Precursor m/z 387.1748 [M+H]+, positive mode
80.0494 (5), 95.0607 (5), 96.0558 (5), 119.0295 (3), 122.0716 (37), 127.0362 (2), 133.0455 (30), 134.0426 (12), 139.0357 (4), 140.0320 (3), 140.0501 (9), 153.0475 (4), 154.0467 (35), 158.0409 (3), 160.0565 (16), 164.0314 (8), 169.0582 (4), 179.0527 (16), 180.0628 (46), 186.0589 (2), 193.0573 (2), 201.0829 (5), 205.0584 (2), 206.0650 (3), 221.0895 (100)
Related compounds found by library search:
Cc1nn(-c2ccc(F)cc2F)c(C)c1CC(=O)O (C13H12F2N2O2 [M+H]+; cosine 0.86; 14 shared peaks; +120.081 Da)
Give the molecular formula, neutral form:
C19H20F2N6O
SMILES:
Cc1nn(-c2ccc(F)cc2F)c(C)c1CC(=O)NCCNc1ncccn1
Instrument:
Bruker timsTOF Pro 2
Which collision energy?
60 eV
CCS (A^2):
195.2
